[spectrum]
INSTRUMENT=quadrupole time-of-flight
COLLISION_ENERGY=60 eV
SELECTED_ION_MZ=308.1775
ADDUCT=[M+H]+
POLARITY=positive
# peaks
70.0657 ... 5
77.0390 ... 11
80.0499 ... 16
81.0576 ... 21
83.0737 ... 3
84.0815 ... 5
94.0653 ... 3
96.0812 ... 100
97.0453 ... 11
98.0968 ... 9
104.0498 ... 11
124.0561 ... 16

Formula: C16H22FN3O2
Smiles: Cc1cccc(NC(=O)C(=O)N(C)CC2CCN(C)C2)c1F
